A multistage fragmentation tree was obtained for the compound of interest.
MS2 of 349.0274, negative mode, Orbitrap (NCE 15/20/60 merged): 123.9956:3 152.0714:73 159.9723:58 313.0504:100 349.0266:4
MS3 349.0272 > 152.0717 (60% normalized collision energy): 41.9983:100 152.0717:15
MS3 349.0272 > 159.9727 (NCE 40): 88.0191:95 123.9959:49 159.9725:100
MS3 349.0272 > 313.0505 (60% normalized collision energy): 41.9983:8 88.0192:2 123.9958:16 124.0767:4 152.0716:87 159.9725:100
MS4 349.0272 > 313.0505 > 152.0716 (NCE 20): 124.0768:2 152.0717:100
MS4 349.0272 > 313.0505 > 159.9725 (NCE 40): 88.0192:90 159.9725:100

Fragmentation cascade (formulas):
C14H16Cl3N2O2- -(C6H6Cl3N)-> C8H10NO2-
C14H16Cl3N2O2- -(C8H12ClNO2)-> C6H4Cl2N-
C14H16Cl3N2O2- -(ClH)-> C14H15Cl2N2O2- -(C6H5Cl2N)-> C8H10NO2-
C14H16Cl3N2O2- -(ClH)-> C14H15Cl2N2O2- -(C8H11NO2)-> C6H4Cl2N-
Precursor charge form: [M+Cl]-. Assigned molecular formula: C14H16Cl2N2O2. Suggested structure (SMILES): NC(=O)C1CCCCC1C(=O)Nc1ccc(Cl)c(Cl)c1. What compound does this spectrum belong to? Lu AF21934.
